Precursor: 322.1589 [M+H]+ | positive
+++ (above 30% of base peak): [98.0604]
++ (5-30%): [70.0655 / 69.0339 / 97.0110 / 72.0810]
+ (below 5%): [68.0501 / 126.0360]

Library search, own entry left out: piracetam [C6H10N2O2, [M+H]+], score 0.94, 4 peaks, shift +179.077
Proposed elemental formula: C16H23N3O2S
Formula, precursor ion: C16H24N3O2S+
Can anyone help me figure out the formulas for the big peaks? 98.0604 C5H8NO+, 97.0110 C5H5S+, 72.0810 C4H10N+, 70.0655 C4H8N+, 69.0339 C4H5O+, 68.0501 C4H6N+
Rings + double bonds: 7
Canonical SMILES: O=C(CN1CCCC1=O)NCC(c1cccs1)N1CCCC1
MS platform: Bruker timsTOF Pro 2
Collision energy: 60 eV
CCS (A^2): 169.1
